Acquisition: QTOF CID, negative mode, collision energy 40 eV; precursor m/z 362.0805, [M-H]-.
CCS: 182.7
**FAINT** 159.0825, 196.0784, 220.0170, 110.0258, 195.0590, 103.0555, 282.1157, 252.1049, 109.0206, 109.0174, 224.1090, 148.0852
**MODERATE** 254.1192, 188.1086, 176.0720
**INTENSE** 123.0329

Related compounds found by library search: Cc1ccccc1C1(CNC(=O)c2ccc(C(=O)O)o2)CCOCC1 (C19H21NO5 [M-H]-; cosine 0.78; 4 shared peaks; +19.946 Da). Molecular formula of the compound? C18H18ClNO5. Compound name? 5-({[4-(2-chlorophenyl)oxan-4-yl]methyl}carbamoyl)furan-2-carboxylic acid. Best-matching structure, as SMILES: O=C(O)c1ccc(C(=O)NCC2(c3ccccc3Cl)CCOCC2)o1.
